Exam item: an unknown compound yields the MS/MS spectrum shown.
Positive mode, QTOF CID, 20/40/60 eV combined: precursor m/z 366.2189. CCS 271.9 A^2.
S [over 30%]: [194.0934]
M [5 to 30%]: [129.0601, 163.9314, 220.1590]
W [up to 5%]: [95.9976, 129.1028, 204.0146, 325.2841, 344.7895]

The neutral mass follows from [M+H]+ as 366.2189 - 1.0073 = 365.2116 Da.
Searched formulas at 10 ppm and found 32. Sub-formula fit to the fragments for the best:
C19H28FN3O3 +0.4 ppm, 93%
C14H29ClFN7O +2.8 ppm, 93%
C13H29FN7O2P +3.2 ppm, 93%
C22H27N3O2 +3.5 ppm, 93%
C19H31N3O2S -5.7 ppm, 93%
Product-ion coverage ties C22H27N3O2 with C19H28FN3O3; formula assigned as C22H27N3O2 (+3.5 ppm, RDBE 11).
Interpreting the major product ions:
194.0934 C9H12N3O2+, loss of C13H16
129.0601 C9H7N+, loss of C13H21N2O2
Candidate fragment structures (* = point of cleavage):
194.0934 *NCc1nnc(-c2cc(C)oc2C)o1
Correct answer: Cc1cc(-c2nnc(CNC3CC(C)(C)CCc4ccccc43)o2)c(C)o1 with formula C22H27N3O2
